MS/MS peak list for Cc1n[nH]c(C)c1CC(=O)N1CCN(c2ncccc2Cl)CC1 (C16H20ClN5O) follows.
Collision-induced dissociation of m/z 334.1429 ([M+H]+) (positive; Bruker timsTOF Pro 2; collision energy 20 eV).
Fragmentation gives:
      m/z INTENSITY assignment
 109.0768        24   C6H9N2+
 155.0375        12 C7H8ClN2+
 196.0642         3 C9H11ClN3+
 198.0798        82 C9H13ClN3+
 334.1438       100 C16H21ClN5O+
Collision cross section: 185.9
